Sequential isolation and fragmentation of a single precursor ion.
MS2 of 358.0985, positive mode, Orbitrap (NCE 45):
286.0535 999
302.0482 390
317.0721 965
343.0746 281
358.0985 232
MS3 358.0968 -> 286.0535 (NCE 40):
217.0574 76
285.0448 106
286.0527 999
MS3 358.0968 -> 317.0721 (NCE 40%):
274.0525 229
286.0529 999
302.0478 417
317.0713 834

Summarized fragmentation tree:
C16H13F5N3O+ -(C2H3N)-> C14H10F5N2O+
1. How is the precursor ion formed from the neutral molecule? [M+H]+
2. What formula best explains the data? C16H12F5N3O
3. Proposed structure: COc1ccc(-c2c(C)nn3c(C(F)(F)F)cc(C)nc23)c(F)c1F
